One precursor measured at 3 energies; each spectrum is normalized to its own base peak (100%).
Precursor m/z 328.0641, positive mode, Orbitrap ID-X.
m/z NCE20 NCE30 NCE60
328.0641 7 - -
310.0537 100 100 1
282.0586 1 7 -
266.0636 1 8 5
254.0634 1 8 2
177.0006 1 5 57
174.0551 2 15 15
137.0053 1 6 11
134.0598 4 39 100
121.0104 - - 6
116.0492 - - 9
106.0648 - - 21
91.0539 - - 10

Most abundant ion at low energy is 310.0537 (C17H12NO3S+); at high energy it is 134.0598 (C8H8NO+).
Which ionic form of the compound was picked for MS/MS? [M+H]+. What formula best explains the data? C17H13NO4S. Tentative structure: c1ccc2c(c1)c(O)c(Sc1ccccc1C(=O)O)c(=O)n2C.
